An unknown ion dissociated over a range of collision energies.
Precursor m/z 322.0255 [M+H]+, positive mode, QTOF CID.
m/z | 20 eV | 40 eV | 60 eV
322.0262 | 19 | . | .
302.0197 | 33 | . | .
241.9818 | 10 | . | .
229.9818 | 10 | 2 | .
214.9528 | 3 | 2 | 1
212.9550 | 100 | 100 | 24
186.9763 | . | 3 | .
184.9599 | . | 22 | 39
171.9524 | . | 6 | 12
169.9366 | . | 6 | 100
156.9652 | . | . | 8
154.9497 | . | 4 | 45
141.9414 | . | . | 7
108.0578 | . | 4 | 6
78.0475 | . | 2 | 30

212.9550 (C8H6BrO2+) is most intense at low collision energy but is overtaken by 169.9366 (C6H3BrO+) at high collision energy.
1. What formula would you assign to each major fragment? 302.0197 C12H14BrFNO2+; 241.9818 C9H9BrNO2+; 212.9550 C8H6BrO2+; 184.9599 C7H6BrO+; 171.9524 C6H5BrO+; 169.9366 C6H3BrO+
2. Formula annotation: C12H14BrF2NO2
3. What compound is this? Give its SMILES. COc1ccc(Br)c(C(=O)NCCC(C)(F)F)c1
4. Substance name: 2-bromo-N-(3,3-difluorobutyl)-5-methoxybenzamide
